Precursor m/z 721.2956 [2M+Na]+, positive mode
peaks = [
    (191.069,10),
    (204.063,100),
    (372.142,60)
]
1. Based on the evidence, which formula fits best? C18H23NO6
2. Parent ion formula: C36H46N2NaO12+
3. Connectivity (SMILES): c1(C(=O)OC)cc(OC)ccc1NC(=O)CC1(C(=O)O)CCCCC1
4. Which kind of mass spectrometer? Bruker timsTOF Pro 2
5. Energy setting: 60 eV
6. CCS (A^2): 261.9
